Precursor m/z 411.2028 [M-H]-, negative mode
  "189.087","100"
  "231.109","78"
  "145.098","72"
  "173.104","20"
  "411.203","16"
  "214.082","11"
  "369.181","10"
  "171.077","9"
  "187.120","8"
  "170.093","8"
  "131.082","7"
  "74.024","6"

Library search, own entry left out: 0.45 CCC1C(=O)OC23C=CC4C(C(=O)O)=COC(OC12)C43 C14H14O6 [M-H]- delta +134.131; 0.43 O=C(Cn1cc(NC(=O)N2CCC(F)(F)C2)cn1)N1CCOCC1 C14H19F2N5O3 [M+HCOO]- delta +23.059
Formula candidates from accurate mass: C16H29N8O3P (+0.1 ppm), C22H28N4O4 (-2.4 ppm), C10H25F5N10O2 (+4.5 ppm); 47 CHNOPSFCl formulas within 5 ppm
Predicted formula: C22H28N4O4
Assign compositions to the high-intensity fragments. 231.109 C8H15N4O4-; 214.082 C8H12N3O4-; 173.104 C6H13N4O2-; 171.077 C7H11N2O3-; 145.098 C6H13N2O2-
What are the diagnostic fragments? 74.024 = glycinate
Suggested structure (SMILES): NC(N)=NCCCC(NC(=O)COCC(c1ccccc1)c1ccccc1)C(=O)O
MS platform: Orbitrap ID-X
CE: NCE 30%
